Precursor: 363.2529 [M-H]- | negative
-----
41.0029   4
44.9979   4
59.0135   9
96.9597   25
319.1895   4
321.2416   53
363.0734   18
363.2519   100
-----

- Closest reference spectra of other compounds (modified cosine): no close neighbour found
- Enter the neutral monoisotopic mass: 364.2614
- Neutral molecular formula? C22H36O4
- Major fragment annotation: 321.2416 C20H33O3-, 59.0135 C2H3O2-, 41.0029 C2HO-
- Observed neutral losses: C2H2O (ketene) to 321.2416
- Structural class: Diterpenoids
- Structure, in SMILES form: C1(=C)CCC2C(C)(COC(C)=O)CCCC2(C)C1CCC(C)CC(=O)O
- Anyone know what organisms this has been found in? Pinus sylvestris, Grindelia glutinosa
- Instrument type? Orbitrap ID-X
- CE: stepped or merged NCE 20/45/60
